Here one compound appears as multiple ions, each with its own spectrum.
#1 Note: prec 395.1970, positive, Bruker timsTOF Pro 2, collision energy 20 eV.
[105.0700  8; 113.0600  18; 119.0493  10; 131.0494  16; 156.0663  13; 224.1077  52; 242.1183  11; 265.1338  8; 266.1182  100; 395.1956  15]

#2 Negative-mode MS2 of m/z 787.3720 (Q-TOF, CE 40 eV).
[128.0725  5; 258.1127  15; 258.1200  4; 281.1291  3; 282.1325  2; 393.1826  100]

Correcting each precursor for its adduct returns 394.1897 from 395.1970 as [M+H]+; 394.1896 from 787.3720 as [2M-H]-.
Which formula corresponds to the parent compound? C23H26N2O4. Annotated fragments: from the [M+H]+ precursor, 266.1182 C17H16NO2+; 224.1077 C15H14NO+; 156.0663 C7H10NO3+; 131.0494 C9H7O+; 113.0600 C6H9O2+. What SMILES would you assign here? Cc1ccc(C(=O)NC(CC(=O)NC2(CC(=O)O)CCC2)c2ccccc2)cc1.
